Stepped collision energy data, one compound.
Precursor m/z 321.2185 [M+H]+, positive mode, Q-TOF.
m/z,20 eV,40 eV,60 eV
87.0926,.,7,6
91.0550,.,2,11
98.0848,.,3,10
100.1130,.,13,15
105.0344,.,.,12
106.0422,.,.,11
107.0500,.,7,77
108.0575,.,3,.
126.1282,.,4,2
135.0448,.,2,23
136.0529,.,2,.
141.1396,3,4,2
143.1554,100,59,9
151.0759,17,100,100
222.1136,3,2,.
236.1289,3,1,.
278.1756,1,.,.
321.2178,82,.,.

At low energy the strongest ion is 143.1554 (C8H19N2+), but at high energy 151.0759 (C9H11O2+) outgrows it.
Q: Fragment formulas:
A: 151.0759 C9H11O2+; 143.1554 C8H19N2+; 135.0448 C8H7O2+; 107.0500 C7H7O+; 106.0422 C7H6O+; 105.0344 C7H5O+; 100.1130 C6H14N+; 91.0550 C7H7+
Q: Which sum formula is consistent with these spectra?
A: C18H28N2O3
Q: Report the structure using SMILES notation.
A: COc1ccc(CC(=O)N2CCN(C)CC2C(C)C)cc1OC
